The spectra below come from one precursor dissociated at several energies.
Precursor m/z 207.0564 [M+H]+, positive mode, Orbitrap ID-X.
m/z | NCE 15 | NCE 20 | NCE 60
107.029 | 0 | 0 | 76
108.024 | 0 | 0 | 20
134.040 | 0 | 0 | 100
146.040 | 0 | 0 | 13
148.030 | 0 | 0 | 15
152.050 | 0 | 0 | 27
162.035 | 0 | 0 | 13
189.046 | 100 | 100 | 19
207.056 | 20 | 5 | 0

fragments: 189.046 C10H6FN2O+, 146.040 C9H5FN+, 107.029 C7H4F+
formula: C10H7FN2O2
smiles: O=C(O)c1cc(F)ccc1-n1cccn1
name: 5-FLUORO-2-(1H-PYRAZOL-1-YL)BENZOIC ACID
